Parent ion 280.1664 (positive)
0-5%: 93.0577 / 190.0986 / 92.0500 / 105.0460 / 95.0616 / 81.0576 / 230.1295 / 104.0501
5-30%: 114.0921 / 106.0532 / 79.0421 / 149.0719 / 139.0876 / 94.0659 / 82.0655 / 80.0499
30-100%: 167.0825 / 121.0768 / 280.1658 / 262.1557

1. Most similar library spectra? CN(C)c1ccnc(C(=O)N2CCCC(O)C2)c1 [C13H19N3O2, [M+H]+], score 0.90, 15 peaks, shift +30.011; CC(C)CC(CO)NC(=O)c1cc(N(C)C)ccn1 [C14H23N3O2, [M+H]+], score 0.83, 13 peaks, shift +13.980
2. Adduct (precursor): [M+H]+
3. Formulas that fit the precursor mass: C14H21N3O3 (+3.0 ppm), C9H22ClN7O (+6.0 ppm), C11H25N3O3S (-9.1 ppm); 12 CHNOPSFCl formulas within 10 ppm
4. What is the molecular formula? C14H21N3O3
5. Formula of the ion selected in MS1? C14H22N3O3+
6. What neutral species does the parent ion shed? H2O (water) to 262.1557
7. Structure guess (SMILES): COC1CC(CO)N(C(=O)c2cc(N(C)C)ccn2)C1
8. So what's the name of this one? [(2S,4S)-1-[4-(dimethylamino)pyridine-2-carbonyl]-4-methoxypyrrolidin-2-yl]methanol
9. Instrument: Bruker timsTOF Pro 2
10. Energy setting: 20/40/60 eV combined
11. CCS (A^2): 165.0
